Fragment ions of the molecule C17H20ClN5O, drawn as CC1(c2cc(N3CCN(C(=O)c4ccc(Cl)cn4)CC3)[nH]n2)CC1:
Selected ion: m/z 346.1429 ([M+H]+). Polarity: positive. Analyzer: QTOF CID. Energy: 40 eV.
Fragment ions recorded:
strong (>30%): 111.9954 139.0064 139.9904 164.1190 183.0326 303.1017
medium (5-30%): 122.0719 150.1031 205.1449 209.0484 285.0907 328.1337
